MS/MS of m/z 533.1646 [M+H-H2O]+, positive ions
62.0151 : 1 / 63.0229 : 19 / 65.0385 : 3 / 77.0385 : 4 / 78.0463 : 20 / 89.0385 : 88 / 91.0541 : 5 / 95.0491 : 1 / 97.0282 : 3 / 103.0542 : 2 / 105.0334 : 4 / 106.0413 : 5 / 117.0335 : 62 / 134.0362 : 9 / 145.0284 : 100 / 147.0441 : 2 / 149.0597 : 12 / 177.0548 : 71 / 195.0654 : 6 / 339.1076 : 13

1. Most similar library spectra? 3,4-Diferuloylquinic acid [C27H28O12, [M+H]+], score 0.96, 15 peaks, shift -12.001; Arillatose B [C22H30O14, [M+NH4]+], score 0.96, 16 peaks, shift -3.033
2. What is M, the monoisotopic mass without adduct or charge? 550.1686
3. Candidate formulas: C21H37Cl2FN2O7S (-0.7 ppm), C26H30O13 (-1.4 ppm), C27H34O8S2 (-2.9 ppm), C30H31Cl2F3O2 (+4.7 ppm); 311 CHNOPSFCl formulas within 5 ppm
4. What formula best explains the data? C26H30O13
5. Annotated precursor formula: C26H29O12+
6. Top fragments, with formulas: 177.0548 C10H9O3+; 145.0284 C9H5O2+; 89.0385 C7H5+
7. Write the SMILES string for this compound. C=CC1C(OC2OC(CO)C(O)C(OC(=O)C=Cc3ccc(O)c(OC)c3)C2O)OC=C2C(=O)OCCC21O
8. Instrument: Orbitrap ID-X, MSn scans merged into one pseudo-MS2
9. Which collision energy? merged NCE 15/20/40/60
